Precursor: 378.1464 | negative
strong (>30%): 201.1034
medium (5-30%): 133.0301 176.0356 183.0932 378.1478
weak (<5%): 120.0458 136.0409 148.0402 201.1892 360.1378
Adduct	[M-H]-
Neutral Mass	379.1532
Candidate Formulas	C21H21N3O4 (+1.2 ppm), C21H21F4NO (-5.9 ppm), C16H19F2N7O2 (-8.3 ppm); 94 CHNOPSFCl formulas within 10 ppm
Formula	C21H21N3O4
Groups	amide, lactam, benzene ring
Name	2-(2-oxo-2-{3'-oxo-3',4'-dihydro-1'H-spiro[cyclopentane-1,2'-quinoxalin]-1'-yl}ethoxy)benzamide
Smiles	c12ccccc1NC(=O)C1(CCCC1)N2C(=O)COc1ccccc1C(N)=O
Instrument	Bruker timsTOF Pro 2
Collision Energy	20 eV
Ccs	190.2
